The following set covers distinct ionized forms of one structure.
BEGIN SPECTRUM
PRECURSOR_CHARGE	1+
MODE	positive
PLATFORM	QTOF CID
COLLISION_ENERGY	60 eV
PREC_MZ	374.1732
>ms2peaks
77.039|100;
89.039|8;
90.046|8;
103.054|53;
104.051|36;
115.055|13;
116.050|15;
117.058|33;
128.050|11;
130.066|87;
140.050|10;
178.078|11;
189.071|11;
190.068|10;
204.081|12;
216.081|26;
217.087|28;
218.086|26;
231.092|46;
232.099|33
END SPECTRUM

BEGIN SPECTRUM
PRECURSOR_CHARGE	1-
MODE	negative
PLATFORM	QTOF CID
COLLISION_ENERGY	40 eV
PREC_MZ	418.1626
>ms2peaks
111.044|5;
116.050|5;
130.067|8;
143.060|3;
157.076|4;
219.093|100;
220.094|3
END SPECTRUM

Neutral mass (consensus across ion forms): 373.1659 from 374.1732 as [M+H]+, 373.1644 from 418.1626 as [M+HCOO]-
Formula	C20H19N7O
Fragments	from the [M+H]+ precursor, 232.099 C16H12N2+, 231.092 C16H11N2+, 218.086 C15H10N2+, 216.081 C16H10N+, 77.039 C6H5+
Smiles	CN(Cc1cn(-c2ccccc2)nc1-c1ccccc1)C(=O)Cn1cnnn1
Name	N-[(1,3-diphenyl-1H-pyrazol-4-yl)methyl]-N-methyl-2-(1H-1,2,3,4-tetrazol-1-yl)acetamide
